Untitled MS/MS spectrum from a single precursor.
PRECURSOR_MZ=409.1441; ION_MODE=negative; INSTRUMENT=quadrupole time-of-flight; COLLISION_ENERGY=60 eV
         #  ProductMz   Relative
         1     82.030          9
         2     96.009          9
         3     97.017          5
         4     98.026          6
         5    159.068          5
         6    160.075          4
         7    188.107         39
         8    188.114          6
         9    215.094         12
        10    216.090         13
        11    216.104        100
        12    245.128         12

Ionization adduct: [M+HCOO]-. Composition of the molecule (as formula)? C18H24N2O4S. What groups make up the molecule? amide; lactam; benzene ring. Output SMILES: CCC(NC(=O)C1CC(=O)N(C2CCS(=O)(=O)C2)C1)c1ccccc1.
